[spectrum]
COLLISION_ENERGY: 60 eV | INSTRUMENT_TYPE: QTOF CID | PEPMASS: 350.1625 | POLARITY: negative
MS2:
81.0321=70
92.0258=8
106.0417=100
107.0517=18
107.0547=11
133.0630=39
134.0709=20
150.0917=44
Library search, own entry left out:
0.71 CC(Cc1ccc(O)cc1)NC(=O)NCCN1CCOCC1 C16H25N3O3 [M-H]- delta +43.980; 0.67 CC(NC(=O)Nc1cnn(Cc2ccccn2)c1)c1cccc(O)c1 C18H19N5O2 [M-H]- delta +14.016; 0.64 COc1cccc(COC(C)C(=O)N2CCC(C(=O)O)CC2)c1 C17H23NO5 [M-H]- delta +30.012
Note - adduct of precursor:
[M-H]-
Which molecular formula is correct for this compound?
C19H21N5O2
double_bond_equivalents:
12
Which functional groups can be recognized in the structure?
phenol, urea, benzene ring, pyridine, pyrazole
Deduced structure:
CC(Cc1cccc(O)c1)NC(=O)Nc1ccn(Cc2ccccn2)n1
